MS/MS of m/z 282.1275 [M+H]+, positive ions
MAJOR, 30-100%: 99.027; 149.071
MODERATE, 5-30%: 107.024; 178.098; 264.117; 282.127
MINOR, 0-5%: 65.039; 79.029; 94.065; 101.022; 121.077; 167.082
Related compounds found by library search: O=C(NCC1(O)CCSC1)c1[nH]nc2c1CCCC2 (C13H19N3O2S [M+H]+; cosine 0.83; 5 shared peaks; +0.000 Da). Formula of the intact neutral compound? C13H19N3O2S. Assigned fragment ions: 264.117 C13H18N3OS+; 149.071 C8H9N2O+; 99.027 C5H7S+. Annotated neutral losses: H2O (water) to 264.117. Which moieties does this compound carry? amide; alcohol; thioether; imidazole. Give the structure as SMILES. O=C(NCC1(O)CCSC1)c1cn2c(n1)CCCC2. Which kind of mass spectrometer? Bruker timsTOF Pro 2. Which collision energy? 20/40/60 eV combined. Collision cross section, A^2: 171.4.
